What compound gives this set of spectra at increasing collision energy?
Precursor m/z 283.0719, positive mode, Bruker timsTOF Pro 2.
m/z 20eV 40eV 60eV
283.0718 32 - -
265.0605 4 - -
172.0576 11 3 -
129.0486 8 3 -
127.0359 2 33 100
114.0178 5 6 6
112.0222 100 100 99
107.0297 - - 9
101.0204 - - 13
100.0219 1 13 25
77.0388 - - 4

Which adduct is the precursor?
[M+H]+
What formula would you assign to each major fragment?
172.0576 C8H8F2NO+; 127.0359 C7H5F2+; 100.0219 C4H6NS+
Based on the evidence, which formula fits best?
C13H12F2N2OS
Candidate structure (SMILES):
O=C(Cc1c(F)cccc1F)NCCc1nccs1
Identify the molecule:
2-(2,6-difluorophenyl)-N-[2-(1,3-thiazol-2-yl)ethyl]acetamide
